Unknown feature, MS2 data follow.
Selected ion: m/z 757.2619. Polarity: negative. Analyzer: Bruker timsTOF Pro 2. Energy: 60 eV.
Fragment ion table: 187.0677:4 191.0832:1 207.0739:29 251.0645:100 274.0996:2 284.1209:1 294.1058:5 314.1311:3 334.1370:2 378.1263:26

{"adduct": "[2M-H]-", "formula": "C18H19F2N3O4", "smiles": "Cc1nn(-c2ccc(F)cc2F)c(C)c1C(=O)N1CCOC(CC(=O)O)C1"}
